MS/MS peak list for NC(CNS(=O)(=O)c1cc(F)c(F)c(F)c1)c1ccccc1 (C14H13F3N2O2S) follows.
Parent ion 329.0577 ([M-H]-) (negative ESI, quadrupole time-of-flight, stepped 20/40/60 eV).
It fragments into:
[111.0047, 21]; [131.0110, 66]; [194.9731, 48]; [209.9839, 8]; [329.0582, 100]
